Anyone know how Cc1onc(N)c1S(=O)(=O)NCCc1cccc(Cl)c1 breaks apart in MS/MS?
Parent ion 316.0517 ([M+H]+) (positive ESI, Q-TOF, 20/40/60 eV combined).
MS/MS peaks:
High: [316.0526	139.0316]
Mid: [161.0025	103.0549	77.0391]
CCS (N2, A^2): 157.7
